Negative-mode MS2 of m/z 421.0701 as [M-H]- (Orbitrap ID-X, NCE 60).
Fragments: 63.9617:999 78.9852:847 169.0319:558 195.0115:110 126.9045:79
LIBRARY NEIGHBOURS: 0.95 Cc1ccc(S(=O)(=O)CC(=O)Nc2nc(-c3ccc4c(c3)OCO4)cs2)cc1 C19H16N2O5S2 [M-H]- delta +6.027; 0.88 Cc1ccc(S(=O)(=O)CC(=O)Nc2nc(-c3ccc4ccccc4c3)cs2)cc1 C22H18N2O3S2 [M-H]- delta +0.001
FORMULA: C18H23BrN4OS
GROUPS: amide, thioether, benzene ring, aryl bromide
SMILES: c1cc(Br)ccc1NC(=O)CSc1nnc(C2CCCCC2)n1CC
